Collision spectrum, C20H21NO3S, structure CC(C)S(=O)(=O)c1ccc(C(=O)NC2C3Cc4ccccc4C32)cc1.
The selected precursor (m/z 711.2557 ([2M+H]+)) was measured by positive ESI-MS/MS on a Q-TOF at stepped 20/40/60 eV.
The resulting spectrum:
[121.0291,53]
[129.0705,638] (C10H9+)
[168.9969,71] (C7H5O3S+)
[211.0425,826] (C10H11O3S+)
[356.1314,1000] (C20H22NO3S+)
